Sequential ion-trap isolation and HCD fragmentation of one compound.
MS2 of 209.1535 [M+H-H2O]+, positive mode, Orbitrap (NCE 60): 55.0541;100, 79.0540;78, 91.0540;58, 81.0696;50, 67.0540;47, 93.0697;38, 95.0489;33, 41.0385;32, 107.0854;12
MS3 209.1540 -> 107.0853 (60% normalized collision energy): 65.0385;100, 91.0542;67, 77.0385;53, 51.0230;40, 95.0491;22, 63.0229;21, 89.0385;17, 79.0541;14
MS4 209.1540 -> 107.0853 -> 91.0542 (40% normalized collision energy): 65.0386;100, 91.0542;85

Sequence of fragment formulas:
C13H21O2+ -(C5H10O2)-> C8H11+ -(CH4)-> C7H7+
formula: C13H22O3
class: Dihydrofurans / Furanones
name: (2S)-2-(6-hydroxy-6-methyloctyl)-2H-furan-5-one
smiles: C(C)(O)(CC)CCCCCC1C=CC(=O)O1
